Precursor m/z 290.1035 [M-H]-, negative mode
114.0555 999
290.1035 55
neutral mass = 291.1107
candidate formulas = C11H13F4N5 (+0.2 ppm), C15H17NO5 (+0.4 ppm), C6H19F2N7S2 (-1.3 ppm), C8H17N7O3S (-2.0 ppm), C10H17F4NO4 (+4.8 ppm); 15 CHNOPSFCl formulas within 5 ppm
formula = C15H17NO5
fragments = 114.0555 C5H8NO2-
smiles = O=C(O)C1CCCN1C(=O)Cc1ccc2c(c1)OCCO2
instrument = Orbitrap ID-X
collision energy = NCE 20/30/60 merged
